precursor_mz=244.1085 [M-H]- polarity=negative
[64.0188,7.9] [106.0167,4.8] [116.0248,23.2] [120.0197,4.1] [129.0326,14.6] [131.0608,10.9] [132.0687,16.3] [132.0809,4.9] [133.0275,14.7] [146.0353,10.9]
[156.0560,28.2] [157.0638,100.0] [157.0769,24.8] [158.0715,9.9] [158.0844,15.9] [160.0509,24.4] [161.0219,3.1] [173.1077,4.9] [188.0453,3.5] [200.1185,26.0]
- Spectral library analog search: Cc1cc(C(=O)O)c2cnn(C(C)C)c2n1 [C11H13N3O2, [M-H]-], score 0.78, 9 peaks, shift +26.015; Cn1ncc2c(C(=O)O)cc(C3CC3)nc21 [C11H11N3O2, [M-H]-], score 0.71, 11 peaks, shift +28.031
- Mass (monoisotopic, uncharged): 245.1164
- MolecularFormula: C13H15N3O2
- What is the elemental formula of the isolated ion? C13H14N3O2-
- Annotate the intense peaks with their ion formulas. 200.1185 C12H14N3-, 157.0638 C9H7N3-, 156.0560 C9H6N3-
- IHD? 8
- Best-matching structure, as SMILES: CC(C)n1ncc2c(C(=O)O)cc(C3CC3)nc21
- MS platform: Orbitrap ID-X
- CE: 60% (normalized)
